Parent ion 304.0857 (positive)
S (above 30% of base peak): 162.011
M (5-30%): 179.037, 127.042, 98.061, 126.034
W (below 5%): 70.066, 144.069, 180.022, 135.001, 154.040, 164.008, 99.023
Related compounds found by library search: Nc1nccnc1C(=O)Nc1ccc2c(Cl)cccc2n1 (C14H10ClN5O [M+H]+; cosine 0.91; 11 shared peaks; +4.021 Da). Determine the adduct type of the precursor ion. [M+H]+. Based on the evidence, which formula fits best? C15H14ClN3O2. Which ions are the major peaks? 179.037 C9H8ClN2+; 162.011 C9H5ClN+; 127.042 C9H5N+; 126.034 C9H4N+; 98.061 C5H8NO+. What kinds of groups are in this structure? amide; lactam; benzene ring; pyridine; aryl chloride. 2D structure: O=C1CCCC(C(=O)Nc2ccc3ccc(Cl)cc3n2)N1. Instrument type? Bruker timsTOF Pro 2. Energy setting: 60 eV. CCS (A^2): 172.3.
